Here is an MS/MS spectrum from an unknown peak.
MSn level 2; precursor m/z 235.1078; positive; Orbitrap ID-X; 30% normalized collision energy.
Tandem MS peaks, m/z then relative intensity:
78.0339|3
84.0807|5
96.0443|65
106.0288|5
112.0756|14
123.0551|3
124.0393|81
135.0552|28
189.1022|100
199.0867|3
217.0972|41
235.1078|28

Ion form [M+H]+; neutral M computed as 235.1078 - 1.0073 = 234.1005.
A 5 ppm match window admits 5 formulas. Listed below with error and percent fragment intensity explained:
C12H14N2O3 +0.3 ppm, 99%
C10H16F2N2S +1.3 ppm, 2%
C7H15ClN6O +4.0 ppm, 24%
C9H15FN2O4 -4.5 ppm, 24%
C6H15N6O2P +4.8 ppm, 57%
Formula C12H14N2O3 matches the most product ion signal (+0.3 ppm, 7 rings plus double bonds).
With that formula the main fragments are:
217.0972 C12H13N2O2+, loss of water (H2O)
189.1022 C11H13N2O+, loss of formic acid (or H2O + CO) (CH2O2)
135.0552 C7H7N2O+, loss of C5H8O2
124.0393 C6H6NO2+, loss of C6H9NO
112.0756 C6H10NO+, loss of C6H5NO2
106.0288 C6H4NO+, loss of C6H11NO2
96.0443 C5H6NO+, loss of C7H9NO2
84.0807 C5H10N+, loss of C7H5NO3; tetrahydropyridinium (piperidine type)
78.0339 C5H4N+, loss of C7H11NO3
Likely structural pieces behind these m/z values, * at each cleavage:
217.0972 *C(=O)C1CCN(C(=O)c2ccccn2)CC1
189.1022 *C1CCN(C(=O)c2ccccn2)CC1
106.0288 *C(=O)c1ccccn1
84.0807 *C1CCN(*)CC1
Pretty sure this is O=C(O)C1CCN(C(=O)c2ccccn2)CC1 - formula checks out as C12H14N2O3.
